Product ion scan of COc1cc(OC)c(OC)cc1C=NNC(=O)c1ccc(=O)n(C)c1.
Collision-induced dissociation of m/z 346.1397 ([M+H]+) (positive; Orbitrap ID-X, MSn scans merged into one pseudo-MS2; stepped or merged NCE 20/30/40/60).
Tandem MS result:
strong (>30%): 136.0392 [C7H6NO2+] 153.0657 [C7H9N2O2+]
medium (5-30%): 42.0338 95.0126 110.0598 [C6H8NO+] 179.0576 [C9H9NO3+] 194.0810 [C10H12NO3+] 346.1391 [C17H20N3O5+]
